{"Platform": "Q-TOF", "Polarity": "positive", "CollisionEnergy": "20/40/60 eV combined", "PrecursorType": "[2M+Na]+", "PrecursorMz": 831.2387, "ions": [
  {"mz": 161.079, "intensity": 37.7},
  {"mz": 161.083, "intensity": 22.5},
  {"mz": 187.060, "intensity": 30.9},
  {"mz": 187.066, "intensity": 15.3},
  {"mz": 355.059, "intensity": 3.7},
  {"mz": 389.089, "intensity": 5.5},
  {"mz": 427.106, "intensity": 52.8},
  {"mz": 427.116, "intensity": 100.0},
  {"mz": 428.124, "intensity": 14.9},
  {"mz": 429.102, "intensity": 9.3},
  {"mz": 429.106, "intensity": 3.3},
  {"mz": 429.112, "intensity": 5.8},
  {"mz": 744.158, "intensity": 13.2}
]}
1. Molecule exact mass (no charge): 404.1231
2. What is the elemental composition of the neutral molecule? C18H18F2N6OS
3. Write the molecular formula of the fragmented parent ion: C36H36F4N12NaO2S2+
4. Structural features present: urea; benzene ring; thiazole; aryl fluoride
5. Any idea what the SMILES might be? Cc1nc(NC(=O)NCc2nnc3n2CCC3)sc1Cc1ccc(F)cc1F
